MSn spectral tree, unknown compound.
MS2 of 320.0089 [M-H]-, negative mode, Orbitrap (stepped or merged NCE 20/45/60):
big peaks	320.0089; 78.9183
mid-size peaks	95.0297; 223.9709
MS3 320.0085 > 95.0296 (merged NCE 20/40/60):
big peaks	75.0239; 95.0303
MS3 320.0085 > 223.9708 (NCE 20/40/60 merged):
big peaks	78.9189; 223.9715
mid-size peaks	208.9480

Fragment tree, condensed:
C15H12BrFNO- -(C9H8BrNO)-> C6H4F-
C15H12BrFNO- -(C6H5F)-> C9H7BrNO-
formula: C15H13BrFNO
smiles: CC(NC(=O)c1ccc(F)cc1)c1ccc(Br)cc1
name: N-[1-(4-bromophenyl)ethyl]-4-fluorobenzamide
